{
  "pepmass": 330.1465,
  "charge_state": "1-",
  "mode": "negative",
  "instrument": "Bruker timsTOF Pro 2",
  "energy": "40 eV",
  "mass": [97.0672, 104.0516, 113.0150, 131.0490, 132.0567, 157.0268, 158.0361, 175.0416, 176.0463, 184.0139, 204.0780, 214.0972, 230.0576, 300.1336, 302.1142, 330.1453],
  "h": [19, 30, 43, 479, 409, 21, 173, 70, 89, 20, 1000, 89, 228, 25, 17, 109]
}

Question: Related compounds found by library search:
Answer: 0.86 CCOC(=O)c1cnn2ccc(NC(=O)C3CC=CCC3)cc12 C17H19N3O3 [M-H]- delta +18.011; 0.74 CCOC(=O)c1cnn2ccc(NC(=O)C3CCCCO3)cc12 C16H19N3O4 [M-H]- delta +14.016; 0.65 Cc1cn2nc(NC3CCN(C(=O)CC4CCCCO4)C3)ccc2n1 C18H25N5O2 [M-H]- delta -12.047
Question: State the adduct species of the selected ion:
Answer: [M-H]-
Question: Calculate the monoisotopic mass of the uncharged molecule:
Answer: 331.1532
Question: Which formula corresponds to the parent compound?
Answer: C17H21N3O4
Question: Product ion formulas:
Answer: 230.0576 C11H8N3O3-, 204.0780 C10H10N3O2-, 132.0567 C7H6N3-
Question: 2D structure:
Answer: c1c(NC(=O)CCC2CCCO2)ccn2ncc(C(=O)OCC)c12
